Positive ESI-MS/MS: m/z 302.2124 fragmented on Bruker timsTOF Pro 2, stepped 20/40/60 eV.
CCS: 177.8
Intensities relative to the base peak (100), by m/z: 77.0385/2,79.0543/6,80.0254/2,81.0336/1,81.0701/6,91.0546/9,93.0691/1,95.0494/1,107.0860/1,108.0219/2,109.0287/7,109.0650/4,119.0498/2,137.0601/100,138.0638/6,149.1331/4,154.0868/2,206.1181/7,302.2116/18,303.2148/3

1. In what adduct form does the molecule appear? [M+H-H2O]+
2. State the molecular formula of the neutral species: C19H29NO3
3. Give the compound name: 1-methyl-2-[1-(2-propylfuran-3-carbonyl)pyrrolidin-2-yl]cyclohexan-1-ol
4. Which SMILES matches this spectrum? CCCc1occc1C(=O)N1CCCC1C1CCCCC1(C)O
